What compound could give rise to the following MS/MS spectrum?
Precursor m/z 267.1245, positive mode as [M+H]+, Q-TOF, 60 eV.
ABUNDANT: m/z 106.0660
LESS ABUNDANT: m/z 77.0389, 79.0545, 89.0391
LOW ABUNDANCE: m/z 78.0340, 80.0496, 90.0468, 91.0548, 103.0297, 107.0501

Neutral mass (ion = [M+H]+): 267.1245 - 1.0073 = 266.1172 Da.
Accurate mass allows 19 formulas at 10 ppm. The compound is C15H14N4O (+1.7 ppm, 11 rings plus double bonds).
Given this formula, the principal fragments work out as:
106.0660 C7H8N+, loss of C8H7N3O
90.0468 C7H6+, loss of C8H9N4O
89.0391 C7H5+, loss of C8H10N4O
79.0545 C6H7+, loss of C9H8N4O
77.0389 C6H5+, loss of C9H10N4O; phenyl
Name: 4-{[(5-cyanopyridin-2-yl)(methyl)amino]methyl}benzamide; Formula: C15H14N4O; SMILES: CN(Cc1ccc(C(N)=O)cc1)c1ccc(C#N)cn1
